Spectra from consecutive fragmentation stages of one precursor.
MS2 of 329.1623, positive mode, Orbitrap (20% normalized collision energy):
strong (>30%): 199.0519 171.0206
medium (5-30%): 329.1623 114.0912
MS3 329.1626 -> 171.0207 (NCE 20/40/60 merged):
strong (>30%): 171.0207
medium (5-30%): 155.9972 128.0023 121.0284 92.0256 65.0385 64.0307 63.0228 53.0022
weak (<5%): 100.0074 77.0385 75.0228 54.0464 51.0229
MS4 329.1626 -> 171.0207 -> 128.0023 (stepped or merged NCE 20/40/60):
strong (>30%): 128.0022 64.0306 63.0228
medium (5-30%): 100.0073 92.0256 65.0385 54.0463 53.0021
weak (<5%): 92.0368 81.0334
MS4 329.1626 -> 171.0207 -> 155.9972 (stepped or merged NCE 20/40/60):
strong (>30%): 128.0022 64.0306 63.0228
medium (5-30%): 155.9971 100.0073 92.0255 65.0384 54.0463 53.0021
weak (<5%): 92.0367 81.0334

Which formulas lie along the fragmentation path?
C16H26ClN2O3+ -(C8H18N2O)-> C8H8ClO2+ -(C2H3O)-> C6H5ClO+
C16H26ClN2O3+ -(C8H18N2O)-> C8H8ClO2+ -(CH3)-> C7H5ClO2+
- What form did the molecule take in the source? [M+H]+
- Neutral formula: C16H25ClN2O3
- Annotation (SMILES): C1CN(CCNCc2cc(Cl)c(OCC)c(OC)c2)CCO1
